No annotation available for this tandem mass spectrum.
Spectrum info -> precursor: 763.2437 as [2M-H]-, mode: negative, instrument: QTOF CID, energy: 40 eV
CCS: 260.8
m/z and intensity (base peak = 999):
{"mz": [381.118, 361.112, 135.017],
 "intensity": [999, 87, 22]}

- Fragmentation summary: 381.118 C17H16F3N4O3-; 361.112 C17H15F2N4O3-
- Formula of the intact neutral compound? C17H17F3N4O3
- What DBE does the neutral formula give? 10
- What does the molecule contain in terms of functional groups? amide, benzene ring, morpholine, pyrazole, trifluoromethyl
- Top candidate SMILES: Cc1ccc(NC(=O)c2[nH]ncc2C(F)(F)F)cc1C(=O)N1CCOCC1
- Compound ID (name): N-[4-methyl-3-(morpholine-4-carbonyl)phenyl]-4-(trifluoromethyl)-1H-pyrazole-5-carboxamide
